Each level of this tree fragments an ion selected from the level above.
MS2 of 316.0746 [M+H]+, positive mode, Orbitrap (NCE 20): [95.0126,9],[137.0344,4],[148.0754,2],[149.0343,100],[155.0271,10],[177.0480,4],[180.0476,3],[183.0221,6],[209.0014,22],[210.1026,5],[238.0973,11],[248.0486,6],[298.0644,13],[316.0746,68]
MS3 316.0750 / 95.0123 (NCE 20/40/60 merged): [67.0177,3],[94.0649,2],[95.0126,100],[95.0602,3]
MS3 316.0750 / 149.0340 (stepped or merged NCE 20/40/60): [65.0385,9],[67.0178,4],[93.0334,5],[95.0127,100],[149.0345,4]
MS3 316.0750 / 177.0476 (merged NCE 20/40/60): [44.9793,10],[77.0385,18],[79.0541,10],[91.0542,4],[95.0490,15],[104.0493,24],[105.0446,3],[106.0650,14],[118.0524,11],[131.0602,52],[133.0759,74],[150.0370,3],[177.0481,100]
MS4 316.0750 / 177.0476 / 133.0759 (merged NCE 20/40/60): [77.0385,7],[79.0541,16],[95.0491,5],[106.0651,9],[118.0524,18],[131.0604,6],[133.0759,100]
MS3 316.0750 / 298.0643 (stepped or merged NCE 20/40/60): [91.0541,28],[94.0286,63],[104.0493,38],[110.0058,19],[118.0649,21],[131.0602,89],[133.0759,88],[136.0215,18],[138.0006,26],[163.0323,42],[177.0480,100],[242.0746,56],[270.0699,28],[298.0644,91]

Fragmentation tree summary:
C15H14N3O3S+, minus H2O gives C15H12N3O2S+
formula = C15H13N3O3S
smiles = Cc1ccccc1NC(=O)CSc1nnc(-c2ccco2)o1
name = 2-{[5-(2-furyl)-1,3,4-oxadiazol-2-yl]sulfanyl}-N-(2-methylphenyl)acetamide
